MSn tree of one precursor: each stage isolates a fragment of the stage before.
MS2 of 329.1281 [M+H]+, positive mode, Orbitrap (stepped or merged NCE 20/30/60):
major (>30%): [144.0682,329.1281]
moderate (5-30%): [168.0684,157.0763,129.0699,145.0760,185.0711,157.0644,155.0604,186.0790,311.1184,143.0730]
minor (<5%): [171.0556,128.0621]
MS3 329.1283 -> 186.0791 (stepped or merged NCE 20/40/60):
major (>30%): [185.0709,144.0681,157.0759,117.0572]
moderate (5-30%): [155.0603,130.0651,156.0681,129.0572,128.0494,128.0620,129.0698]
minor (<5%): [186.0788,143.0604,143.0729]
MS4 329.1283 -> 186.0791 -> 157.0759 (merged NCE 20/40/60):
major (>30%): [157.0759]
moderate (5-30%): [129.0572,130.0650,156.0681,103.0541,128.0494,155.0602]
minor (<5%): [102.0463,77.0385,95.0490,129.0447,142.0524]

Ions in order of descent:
C21H17N2O2+ -(C10H7O)-> C11H10N2O+ -(CHO)-> C10H9N2+
Elemental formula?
C21H16N2O2
Enter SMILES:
O=C(COc1cccc2ccccc12)Nc1cccc2cccnc12
